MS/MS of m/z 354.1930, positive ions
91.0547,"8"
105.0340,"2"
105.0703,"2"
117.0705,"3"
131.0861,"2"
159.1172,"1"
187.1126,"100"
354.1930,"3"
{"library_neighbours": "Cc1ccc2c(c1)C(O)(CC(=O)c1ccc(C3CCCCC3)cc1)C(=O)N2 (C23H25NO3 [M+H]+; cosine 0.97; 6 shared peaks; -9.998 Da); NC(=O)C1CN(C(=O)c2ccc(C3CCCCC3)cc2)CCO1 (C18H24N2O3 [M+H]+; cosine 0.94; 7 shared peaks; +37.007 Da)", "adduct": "[M+H]+", "formula": "C19H23N5O2", "precursor_ion": "C19H24N5O2+", "fragments": "187.1126 C13H15O+, 91.0547 C7H7+", "smiles": "NC(=O)c1cn(C2CN(C(=O)c3ccc(C4CCCCC4)cc3)C2)nn1", "name": "1-[1-(4-cyclohexylbenzoyl)azetidin-3-yl]-1H-1,2,3-triazole-4-carboxamide", "instrument": "Bruker timsTOF Pro 2", "collision_energy": "20/40/60 eV combined", "ccs": "200.6"}
